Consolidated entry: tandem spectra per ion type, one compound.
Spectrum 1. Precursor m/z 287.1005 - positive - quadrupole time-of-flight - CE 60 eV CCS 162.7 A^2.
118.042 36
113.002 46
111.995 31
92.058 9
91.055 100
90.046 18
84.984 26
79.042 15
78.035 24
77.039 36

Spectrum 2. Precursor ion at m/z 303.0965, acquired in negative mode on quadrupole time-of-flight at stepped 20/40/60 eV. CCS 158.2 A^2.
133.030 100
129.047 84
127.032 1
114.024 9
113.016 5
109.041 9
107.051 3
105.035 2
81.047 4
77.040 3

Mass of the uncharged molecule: 304.1038 from 287.1005 as [M+H-H2O]+; 304.1038 from 303.0965 as [M-H]-.
- What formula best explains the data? C13H15F3N2O3
- Can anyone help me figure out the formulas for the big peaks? from the [M+H-H2O]+ precursor, 113.002 C8HO+; 91.055 C7H7+; 90.046 C7H6+; 77.039 C6H5+
- SMILES: CN(CC(F)(F)F)C(=O)CNC(=O)Cc1ccccc1O
- Compound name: 2-[2-(2-hydroxyphenyl)acetamido]-N-methyl-N-(2,2,2-trifluoroethyl)acetamide
